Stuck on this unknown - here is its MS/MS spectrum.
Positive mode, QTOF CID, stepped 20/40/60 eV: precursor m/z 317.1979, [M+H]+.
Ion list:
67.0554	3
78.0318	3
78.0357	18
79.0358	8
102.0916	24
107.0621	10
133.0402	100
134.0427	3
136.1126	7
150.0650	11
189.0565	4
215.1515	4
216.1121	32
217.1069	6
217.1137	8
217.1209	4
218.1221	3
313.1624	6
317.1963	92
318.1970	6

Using [M+H]+, the arithmetic 317.1979 - 1.0073 gives 316.1906 Da for M.
Tolerance 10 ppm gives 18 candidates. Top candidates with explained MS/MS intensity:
C17H24N4O2 +2.2 ppm, 77%
C12H25ClN8 +4.9 ppm, 55%
C10H21FN10O +7.1 ppm, 44%
C12H22F2N8 -9.3 ppm, 68%
C15H23F3N4 +9.9 ppm, 42%
Looks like C17H24N4O2 is the answer: fragments fit, +2.2 ppm, RDBE 8.
MS2 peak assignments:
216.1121 C12H14N3O+, loss of C5H11NO
150.0650 C7H8N3O+, loss of C10H17NO
136.1126 C9H14N+, loss of C8H11N3O2
133.0402 C7H5N2O+, loss of C10H20N2O
107.0621 C6H7N2+, loss of C11H18N2O2
102.0916 C5H12NO+, loss of C12H13N3O
78.0357 C5H4N+, loss of C12H21N3O2
67.0554 C5H7+, loss of C12H18N4O2
Candidate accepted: COC1CCN(C2CCCC2NC(=O)c2ccc(C#N)n2C)C1, C17H24N4O2.
